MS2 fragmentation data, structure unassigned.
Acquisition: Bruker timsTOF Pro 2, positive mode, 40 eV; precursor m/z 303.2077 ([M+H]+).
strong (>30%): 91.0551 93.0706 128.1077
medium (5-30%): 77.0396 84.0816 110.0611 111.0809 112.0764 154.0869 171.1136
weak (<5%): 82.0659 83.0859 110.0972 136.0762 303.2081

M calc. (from [M+H]+): 303.2077 - 1.0073 = 302.2004 Da
Candidates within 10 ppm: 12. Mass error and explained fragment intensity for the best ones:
C15H27FN2O3 -0.5 ppm, 68%
C18H26N2O2 +3.3 ppm, 100%
C11H23FN8O +8.4 ppm, 95%
The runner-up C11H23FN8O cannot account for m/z 171.1136, which C18H26N2O2 explains as C8H15N2O2+.
The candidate C18H26N2O2 wins on explained fragment intensity; error +3.3 ppm, RDBE 7.
Assign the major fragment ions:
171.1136 C8H15N2O2+, loss of C10H12
154.0869 C8H12NO2+, loss of C10H15N
128.1077 C7H14NO+, loss of C11H13NO
93.0706 C7H9+, loss of C11H18N2O2
91.0551 C7H7+, loss of C11H20N2O2; benzyl/tropylium
84.0816 C5H10N+, loss of C13H17NO2; tetrahydropyridinium (piperidine type)
77.0396 C6H5+, loss of C12H22N2O2; phenyl
Compound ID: 3-hydroxy-N-(1-phenylbutan-2-yl)-8-azabicyclo[3.2.1]octane-8-carboxamide; molecular formula C18H26N2O2; SMILES CCC(Cc1ccccc1)NC(=O)N1C2CCC1CC(O)C2
